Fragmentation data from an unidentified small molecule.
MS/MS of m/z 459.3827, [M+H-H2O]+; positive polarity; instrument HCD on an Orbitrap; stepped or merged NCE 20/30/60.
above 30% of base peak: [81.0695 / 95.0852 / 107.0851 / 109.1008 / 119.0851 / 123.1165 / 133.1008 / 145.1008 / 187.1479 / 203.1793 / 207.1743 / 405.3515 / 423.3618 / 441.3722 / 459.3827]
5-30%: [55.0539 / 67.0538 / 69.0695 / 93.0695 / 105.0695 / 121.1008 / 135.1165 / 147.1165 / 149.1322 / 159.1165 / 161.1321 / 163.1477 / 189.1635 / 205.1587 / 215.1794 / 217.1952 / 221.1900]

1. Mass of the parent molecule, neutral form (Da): 476.3866
2. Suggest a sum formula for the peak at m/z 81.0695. C6H9+
3. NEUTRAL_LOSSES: H4O2 (two waters) to 423.3618
4. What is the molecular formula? C30H52O4
5. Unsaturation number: 5
6. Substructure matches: alcohol; steroid-type tetracycle; prenyl
7. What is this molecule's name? Protopanaxatriol
8. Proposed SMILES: CC(C)=CCCC(C)(O)C1CCC2(C)C1C(O)CC1C3(C)CCC(O)C(C)(C)C3C(O)CC12C
9. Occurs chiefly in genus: Panax
